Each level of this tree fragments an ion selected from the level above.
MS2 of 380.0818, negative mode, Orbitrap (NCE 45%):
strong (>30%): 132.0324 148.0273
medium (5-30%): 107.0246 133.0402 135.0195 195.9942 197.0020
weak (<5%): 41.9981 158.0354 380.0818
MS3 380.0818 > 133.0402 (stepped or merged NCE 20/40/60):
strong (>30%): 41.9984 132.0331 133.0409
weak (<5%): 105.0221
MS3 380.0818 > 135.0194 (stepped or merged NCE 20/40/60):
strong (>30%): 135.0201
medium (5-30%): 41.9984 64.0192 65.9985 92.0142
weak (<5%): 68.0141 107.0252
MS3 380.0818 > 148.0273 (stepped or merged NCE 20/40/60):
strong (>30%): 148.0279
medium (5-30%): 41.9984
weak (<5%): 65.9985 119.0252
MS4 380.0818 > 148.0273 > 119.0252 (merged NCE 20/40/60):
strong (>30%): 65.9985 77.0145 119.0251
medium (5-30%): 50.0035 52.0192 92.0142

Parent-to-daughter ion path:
C18H14N5O3S- -(C11H9N3O2S)-> C7H5N2O-
Adduct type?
[M-H]-
Neutral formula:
C18H15N5O3S
Write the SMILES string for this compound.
O=S(=O)(c1ccc2[nH]c(=O)[nH]c2c1)N1Cc2cnn(-c3ccccc3)c2C1
